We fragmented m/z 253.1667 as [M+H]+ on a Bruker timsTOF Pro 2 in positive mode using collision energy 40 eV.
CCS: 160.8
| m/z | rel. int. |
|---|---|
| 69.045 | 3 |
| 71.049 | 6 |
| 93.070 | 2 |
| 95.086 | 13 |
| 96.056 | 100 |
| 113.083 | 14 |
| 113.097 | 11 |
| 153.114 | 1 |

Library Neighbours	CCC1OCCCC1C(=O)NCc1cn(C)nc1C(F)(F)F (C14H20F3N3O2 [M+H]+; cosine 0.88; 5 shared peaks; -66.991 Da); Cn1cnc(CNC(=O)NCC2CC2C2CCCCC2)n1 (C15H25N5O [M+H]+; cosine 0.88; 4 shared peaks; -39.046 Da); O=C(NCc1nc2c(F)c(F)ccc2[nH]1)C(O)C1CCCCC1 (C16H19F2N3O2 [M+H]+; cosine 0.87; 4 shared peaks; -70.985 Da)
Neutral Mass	252.1586
Formula	C12H20N4O2
Rdbe	5
Smiles	CCC1OCCCC1C(=O)NCc1ncn(C)n1
Name	2-ethyl-N-[(1-methyl-1H-1,2,4-triazol-3-yl)methyl]oxane-3-carboxamide
